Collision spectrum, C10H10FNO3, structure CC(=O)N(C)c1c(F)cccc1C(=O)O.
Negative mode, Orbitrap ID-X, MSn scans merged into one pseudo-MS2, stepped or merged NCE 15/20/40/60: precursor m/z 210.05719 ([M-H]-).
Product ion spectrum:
ABUNDANT (>30%) | 124.05648
LESS ABUNDANT (5-30%) | 41.00294 75.02379 88.01909 89.02690 95.03002 166.06696 210.05664
LOW ABUNDANCE (<5%) | 63.01124 110.04094 148.05652 168.04621
